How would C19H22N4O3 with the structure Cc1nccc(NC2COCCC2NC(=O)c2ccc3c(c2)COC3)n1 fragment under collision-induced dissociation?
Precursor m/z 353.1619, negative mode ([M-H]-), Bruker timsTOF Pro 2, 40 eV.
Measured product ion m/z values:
large (over 30%)	108.057 / 188.072 / 233.105 / 353.163
medium (5 to 30%)	119.050 / 134.072 / 160.088 / 161.061 / 162.057 / 190.098 / 202.088 / 214.088
small (up to 5%)	107.062 / 132.056 / 150.067 / 295.119 / 305.141 / 335.152
Collision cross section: 193.8
